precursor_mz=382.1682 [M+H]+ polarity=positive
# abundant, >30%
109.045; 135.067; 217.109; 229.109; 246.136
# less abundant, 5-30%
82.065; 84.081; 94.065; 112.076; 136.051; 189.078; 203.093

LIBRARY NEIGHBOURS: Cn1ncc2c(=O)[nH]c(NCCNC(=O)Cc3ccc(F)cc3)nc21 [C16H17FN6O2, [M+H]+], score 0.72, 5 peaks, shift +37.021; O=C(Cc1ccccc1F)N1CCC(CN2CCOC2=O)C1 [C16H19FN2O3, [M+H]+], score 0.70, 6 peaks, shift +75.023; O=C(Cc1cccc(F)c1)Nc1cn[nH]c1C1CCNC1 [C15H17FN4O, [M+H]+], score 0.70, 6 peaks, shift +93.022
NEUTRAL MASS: 381.1601
FORMULA: C20H20FN5O2
RDBE: 13
SMILES: Cc1ccnc(-c2noc(C3CCCN(C(=O)Cc4ccc(F)cc4)C3)n2)n1
INSTRUMENT: Bruker timsTOF Pro 2
COLLISION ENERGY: 40 eV
CCS: 174.5
